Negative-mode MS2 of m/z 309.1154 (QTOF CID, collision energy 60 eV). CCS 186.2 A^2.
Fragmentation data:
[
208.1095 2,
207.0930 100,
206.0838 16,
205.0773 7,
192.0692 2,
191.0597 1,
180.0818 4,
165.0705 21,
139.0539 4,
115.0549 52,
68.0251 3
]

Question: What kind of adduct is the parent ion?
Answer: [M-H]-
Question: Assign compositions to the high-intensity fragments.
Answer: 180.0818 C13H10N-; 165.0705 C13H9-; 68.0251 C2H2N3-
Question: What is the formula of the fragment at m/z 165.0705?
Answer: C13H9-
Question: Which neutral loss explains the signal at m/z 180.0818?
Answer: C4H4FN3O
Question: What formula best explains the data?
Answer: C17H15FN4O
Question: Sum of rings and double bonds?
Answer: 12
Question: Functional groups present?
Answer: amide; benzene ring; aryl fluoride
Question: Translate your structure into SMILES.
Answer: Cc1ccc(-c2ccc(C(=O)NCc3nnc[nH]3)c(F)c2)cc1
